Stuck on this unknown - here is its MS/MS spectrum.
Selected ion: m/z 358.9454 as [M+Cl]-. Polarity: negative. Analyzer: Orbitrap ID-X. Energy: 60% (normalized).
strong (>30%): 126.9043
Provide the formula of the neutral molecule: C12H9IN2O
Name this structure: 3-iodo-N-(pyridin-3-yl)benzamide
Identify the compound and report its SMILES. O=C(Nc1cccnc1)c1cccc(I)c1
